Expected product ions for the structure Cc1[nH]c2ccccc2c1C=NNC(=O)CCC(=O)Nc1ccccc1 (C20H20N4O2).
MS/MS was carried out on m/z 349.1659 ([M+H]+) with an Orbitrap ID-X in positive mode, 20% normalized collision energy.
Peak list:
* [157.076,22]
* [174.103,25]
* [176.071,9]
* [242.116,2]
* [256.108,100]
* [349.166,9]
